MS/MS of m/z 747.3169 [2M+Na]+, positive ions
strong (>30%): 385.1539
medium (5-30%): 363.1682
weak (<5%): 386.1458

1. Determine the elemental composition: C19H23FN2O4
2. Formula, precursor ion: C38H46F2N4NaO8+
3. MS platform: Bruker timsTOF Pro 2
4. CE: 20 eV
5. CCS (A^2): 265.0
